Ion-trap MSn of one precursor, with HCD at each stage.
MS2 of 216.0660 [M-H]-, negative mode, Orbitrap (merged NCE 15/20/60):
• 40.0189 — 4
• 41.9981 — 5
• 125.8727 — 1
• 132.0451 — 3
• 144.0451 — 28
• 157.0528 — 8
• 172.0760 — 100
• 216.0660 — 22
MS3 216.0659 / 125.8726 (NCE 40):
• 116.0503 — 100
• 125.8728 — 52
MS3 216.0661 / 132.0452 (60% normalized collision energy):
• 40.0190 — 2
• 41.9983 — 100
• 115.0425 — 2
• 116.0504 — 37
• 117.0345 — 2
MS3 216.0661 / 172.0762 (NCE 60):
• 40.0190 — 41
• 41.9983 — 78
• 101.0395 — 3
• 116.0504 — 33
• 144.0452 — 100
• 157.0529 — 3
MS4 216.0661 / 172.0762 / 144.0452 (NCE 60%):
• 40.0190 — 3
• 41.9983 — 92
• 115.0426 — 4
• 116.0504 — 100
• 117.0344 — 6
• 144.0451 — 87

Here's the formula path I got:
C12H10NO3-, minus CO2 gives C11H10NO-, minus C2H4 gives C9H6NO-
formula	C12H11NO3
smiles	CC(C(=O)O)n1ccc2ccccc2c1=O
